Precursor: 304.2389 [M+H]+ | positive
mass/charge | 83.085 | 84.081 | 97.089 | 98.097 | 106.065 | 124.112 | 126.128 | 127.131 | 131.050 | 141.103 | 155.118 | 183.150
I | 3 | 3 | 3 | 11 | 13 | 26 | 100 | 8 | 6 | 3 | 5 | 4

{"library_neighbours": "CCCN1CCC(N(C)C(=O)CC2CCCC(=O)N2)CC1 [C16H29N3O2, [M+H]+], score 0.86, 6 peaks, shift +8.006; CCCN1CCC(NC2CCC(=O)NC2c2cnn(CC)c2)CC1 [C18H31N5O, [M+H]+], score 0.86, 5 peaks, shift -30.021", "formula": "C18H29N3O", "diagnostic_ions": "84.081 = tetrahydropyridinium (piperidine type)", "smiles": "CCN1CCC(N(C)C(=O)CC(N)c2ccccc2)C(C)C1", "instrument": "Bruker timsTOF Pro 2", "collision_energy": "40 eV", "ccs": "171.4"}
